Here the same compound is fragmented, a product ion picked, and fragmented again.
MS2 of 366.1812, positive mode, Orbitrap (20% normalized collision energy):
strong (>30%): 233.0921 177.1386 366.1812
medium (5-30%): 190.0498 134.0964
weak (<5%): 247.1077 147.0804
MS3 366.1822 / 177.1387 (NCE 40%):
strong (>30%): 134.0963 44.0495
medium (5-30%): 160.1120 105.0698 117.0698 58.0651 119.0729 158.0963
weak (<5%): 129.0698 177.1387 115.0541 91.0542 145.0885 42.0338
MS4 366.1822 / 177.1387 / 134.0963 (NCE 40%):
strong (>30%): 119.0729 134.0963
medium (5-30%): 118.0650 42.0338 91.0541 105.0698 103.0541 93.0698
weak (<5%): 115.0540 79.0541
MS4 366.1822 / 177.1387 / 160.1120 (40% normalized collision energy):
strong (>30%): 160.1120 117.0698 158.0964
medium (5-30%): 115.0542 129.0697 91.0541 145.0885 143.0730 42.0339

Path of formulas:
C21H24N3O3+, minus C10H7NO3 gives C11H17N2+, minus C2H5N gives C9H12N+
C21H24N3O3+, minus C10H7NO3 gives C11H17N2+, minus H3N gives C11H14N+
1. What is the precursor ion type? [M+H]+
2. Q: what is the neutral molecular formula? C21H23N3O3
3. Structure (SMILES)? CN1CCN(C(=O)CC2Oc3ccccc3NC2=O)C(c2ccccc2)C1
